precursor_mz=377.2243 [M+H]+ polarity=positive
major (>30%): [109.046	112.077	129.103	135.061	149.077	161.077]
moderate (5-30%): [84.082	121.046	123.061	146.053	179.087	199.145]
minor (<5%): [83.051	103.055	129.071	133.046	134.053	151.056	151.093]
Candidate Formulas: C21H29FN2O3 (+2.1 ppm), C19H37O3PS (-8.2 ppm), C19H28F4N2O (+8.6 ppm); 44 CHNOPSFCl formulas within 10 ppm
Formula: C21H29FN2O3
Fragments: 149.077 C10H10F+; 129.103 C6H13N2O+; 112.077 C6H10NO+
Diagnostic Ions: 109.046 = fluorobenzyl, 84.082 = tetrahydropyridinium (piperidine type)
Groups: amide; benzene ring; piperidine; aryl fluoride
Smiles: C1CC(NC(=O)C2CCN(C(=O)C(C)C)CC2)(c2cccc(F)c2)CCO1
Instrument: Bruker timsTOF Pro 2
Collision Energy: 40 eV
Ccs: 185.9
